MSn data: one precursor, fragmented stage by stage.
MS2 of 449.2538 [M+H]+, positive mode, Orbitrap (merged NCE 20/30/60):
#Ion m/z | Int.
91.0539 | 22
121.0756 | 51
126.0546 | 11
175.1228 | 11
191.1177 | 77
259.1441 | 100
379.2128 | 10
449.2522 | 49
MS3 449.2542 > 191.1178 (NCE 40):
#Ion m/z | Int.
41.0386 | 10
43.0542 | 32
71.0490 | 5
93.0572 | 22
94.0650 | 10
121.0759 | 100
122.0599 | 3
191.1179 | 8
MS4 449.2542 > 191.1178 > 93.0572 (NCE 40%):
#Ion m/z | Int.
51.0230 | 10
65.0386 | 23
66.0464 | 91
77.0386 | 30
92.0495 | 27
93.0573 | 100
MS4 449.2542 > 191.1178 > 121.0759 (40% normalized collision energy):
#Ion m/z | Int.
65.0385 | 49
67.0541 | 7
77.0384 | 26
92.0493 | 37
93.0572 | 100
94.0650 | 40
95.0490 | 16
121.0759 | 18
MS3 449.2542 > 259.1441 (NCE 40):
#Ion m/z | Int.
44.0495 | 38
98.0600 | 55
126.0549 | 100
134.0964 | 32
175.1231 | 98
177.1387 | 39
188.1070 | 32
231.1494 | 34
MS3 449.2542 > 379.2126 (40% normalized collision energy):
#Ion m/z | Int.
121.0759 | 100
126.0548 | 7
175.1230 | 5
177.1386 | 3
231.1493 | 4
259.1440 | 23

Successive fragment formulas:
C26H33N4O3+ -(C15H18N2O2)-> C11H15N2O+ -(C5H8NO)-> C6H7N+
C26H33N4O3+ -(C15H18N2O2)-> C11H15N2O+ -(C4H6O)-> C7H9N2+
C26H33N4O3+ -(C11H14N2O)-> C15H19N2O2+
C26H33N4O3+ -(C4H6O)-> C22H27N4O2+
{"formula": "C26H32N4O3", "smiles": "Cc1cccc(N2CCN(C(=O)C3CC(=O)N(c4cccc(NC(=O)C(C)C)c4)C3)CC2)c1", "name": "2-METHYL-N-(3-{4-[4-(3-METHYLPHENYL)PIPERAZINE-1-CARBONYL]-2-OXOPYRROLIDIN-1-YL}PHENYL)PROPANAMIDE"}
